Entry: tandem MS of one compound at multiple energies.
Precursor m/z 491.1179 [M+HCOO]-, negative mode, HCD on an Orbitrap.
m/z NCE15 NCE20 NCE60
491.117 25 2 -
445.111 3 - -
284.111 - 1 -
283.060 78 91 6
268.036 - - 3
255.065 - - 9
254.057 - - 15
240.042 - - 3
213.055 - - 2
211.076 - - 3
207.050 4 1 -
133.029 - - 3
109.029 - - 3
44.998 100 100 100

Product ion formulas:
254.057 C15H10O4-, 44.998 CHO2-
From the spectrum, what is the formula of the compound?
C22H22O10
Natural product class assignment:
Shikimates and Phenylpropanoids; Isoflavonoids; Pterocarpan
Propose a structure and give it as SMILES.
OCC1OC(Oc2ccc3c(c2)OCC2c4cc5c(cc4OC32)OCO5)C(O)C(O)C1O
Name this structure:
Trifolirhizin
Reported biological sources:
Sophora flavescens, Trifolium pratense, among others
